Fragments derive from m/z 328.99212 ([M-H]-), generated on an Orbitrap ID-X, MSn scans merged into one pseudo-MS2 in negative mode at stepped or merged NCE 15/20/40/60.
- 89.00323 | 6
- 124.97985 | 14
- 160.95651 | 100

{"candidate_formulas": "C12H12ClN2O3PS (-0.2 ppm), C13H12Cl2N2O2S (-0.8 ppm), C8H15Cl2F2O5P (-2.5 ppm), C9H4F2N6O4S (+3.4 ppm), C7H7ClF3N6O2P (-4.5 ppm); 56 CHNOPSFCl formulas within 5 ppm", "formula": "C13H12Cl2N2O2S", "fragments": "160.95651 C6H3Cl2O-; 124.97985 C6H2ClO-; 89.00323 C6HO-", "smiles": "O=C(CCCOc1ccc(Cl)cc1Cl)Nc1nccs1"}
